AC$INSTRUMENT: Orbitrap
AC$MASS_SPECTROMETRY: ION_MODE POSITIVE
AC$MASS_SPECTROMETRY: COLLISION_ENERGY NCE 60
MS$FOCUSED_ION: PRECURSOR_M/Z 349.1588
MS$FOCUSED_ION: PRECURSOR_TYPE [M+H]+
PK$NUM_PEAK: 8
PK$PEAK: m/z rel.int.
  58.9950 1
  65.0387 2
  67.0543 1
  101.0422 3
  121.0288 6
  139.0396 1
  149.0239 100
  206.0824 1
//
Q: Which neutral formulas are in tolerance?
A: C13H19F3N6O2 (-1.8 ppm), C18H24N2O3S (+2.2 ppm), C23H21FO2 (-3.0 ppm), C14H23F2N4O2P (-3.3 ppm), C19H17FN6 (+4.7 ppm); 33 CHNOPSFCl formulas within 5 ppm
Q: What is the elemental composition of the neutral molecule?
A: C18H24N2O3S
Q: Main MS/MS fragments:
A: 149.0239 C8H5O3+; 121.0288 C7H5O2+
Q: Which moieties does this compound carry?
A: amide; tertiary amine; thioether; benzene ring
Q: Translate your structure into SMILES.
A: O=C(c1ccc2c(c1)OCO2)N1CCCN(C2CCSCC2)CC1
